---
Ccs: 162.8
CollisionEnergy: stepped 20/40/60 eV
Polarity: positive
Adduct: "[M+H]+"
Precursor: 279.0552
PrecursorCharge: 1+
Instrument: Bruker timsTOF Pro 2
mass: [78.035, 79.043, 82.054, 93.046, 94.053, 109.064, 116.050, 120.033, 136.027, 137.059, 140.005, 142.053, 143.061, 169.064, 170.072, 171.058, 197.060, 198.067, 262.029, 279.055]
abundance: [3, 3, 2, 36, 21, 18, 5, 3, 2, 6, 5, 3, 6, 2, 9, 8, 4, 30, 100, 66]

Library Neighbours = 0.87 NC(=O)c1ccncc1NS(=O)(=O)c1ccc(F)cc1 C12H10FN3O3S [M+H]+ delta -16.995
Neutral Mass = 278.0474
Formula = C11H10N4O3S
Fragments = 262.029 C11H8N3O3S+; 140.005 C5H4N2OS+; 94.053 C5H6N2+; 93.046 C5H5N2+; 78.035 C5H4N+
Smiles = O=S(=O)(Nc1cnccc1C(N)=O)c1cccnc1
